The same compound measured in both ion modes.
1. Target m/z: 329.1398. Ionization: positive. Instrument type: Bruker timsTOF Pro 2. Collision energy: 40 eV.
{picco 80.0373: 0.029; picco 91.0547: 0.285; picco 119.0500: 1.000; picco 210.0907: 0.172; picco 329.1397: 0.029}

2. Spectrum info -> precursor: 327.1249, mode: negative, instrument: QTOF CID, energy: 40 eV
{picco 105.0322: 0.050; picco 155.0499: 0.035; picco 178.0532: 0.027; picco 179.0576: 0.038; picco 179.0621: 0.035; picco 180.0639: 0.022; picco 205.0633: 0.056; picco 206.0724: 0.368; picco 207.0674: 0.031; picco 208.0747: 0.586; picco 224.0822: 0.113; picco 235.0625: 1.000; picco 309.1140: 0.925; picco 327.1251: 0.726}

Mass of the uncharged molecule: 328.1325 from 329.1398 as [M+H]+, 328.1322 from 327.1249 as [M-H]-.
Formula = C20H16N4O
Fragments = from the [M-H]- precursor, 309.1140 C20H13N4-, 235.0625 C13H7N4O-, 207.0674 C12H7N4-, 179.0621 C12H7N2-
Smiles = C(=O)(Nc1c(-c2ccccc2)nc2ncccn12)c1ccc(C)cc1
